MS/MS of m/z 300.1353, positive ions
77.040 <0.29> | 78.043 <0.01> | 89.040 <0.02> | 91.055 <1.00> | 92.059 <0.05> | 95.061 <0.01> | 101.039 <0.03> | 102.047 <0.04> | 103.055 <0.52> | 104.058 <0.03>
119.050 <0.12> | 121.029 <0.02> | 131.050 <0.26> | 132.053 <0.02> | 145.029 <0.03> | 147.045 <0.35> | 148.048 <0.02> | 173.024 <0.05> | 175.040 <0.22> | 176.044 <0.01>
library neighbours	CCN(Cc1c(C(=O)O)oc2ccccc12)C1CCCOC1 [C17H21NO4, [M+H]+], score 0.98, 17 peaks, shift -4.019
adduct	[M+H]+
formula	C16H17N3O3
fragments	147.045 C9H7O2+; 103.055 C8H7+; 91.055 C7H7+
diagnostic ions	77.040 = phenyl
smiles	CN(CCn1cccn1)Cc1c(C(=O)O)oc2ccccc12
instrument	Bruker timsTOF Pro 2
collision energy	60 eV
ccs	163.6
